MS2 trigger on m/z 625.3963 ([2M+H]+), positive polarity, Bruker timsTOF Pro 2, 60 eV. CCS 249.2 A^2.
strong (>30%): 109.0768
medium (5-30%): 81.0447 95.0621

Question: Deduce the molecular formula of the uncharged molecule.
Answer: C18H24N4O
Question: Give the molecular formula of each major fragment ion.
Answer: 109.0768 C6H9N2+; 95.0621 C5H7N2+; 81.0447 C4H5N2+
Question: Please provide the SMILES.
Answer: CCn1nccc1CNCC1CC(=O)N(C)C1c1ccccc1
